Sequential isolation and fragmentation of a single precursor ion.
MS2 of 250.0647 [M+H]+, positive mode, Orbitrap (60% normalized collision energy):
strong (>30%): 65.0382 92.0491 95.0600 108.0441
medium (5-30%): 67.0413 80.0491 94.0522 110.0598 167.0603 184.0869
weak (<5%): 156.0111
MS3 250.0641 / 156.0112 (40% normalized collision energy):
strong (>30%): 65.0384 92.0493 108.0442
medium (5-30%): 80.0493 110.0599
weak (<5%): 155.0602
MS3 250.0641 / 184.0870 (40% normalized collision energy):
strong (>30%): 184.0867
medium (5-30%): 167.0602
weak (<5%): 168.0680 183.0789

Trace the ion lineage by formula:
C11H12N3O2S+, minus C5H6N2 gives C6H6NO2S+
Formula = C11H11N3O2S
Class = Benzenesulfonamides
Name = sulfapyridine
Smiles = Nc1ccc(S(=O)(=O)Nc2ccccn2)cc1
